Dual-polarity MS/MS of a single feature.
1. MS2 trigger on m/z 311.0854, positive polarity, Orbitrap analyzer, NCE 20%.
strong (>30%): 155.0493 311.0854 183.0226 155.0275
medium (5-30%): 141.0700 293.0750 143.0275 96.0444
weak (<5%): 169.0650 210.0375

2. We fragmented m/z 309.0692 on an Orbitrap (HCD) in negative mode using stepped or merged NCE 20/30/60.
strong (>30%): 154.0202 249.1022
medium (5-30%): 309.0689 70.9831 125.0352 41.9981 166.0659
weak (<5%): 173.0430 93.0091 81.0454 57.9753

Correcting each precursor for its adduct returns 310.0781 from 311.0854 as [M+H]+; 310.0765 from 309.0692 as [M-H]-.
formula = C17H14N2O2S
fragments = from the [M+H]+ precursor, 293.0750 C17H13N2OS+, 183.0226 C7H7N2O2S+, 155.0493 C11H7O+, 155.0275 C6H7N2OS+, 141.0700 C11H9+
class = Naphthalenes
smiles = Cc1cc(=O)nc(SCC(=O)c2cccc3ccccc23)[nH]1
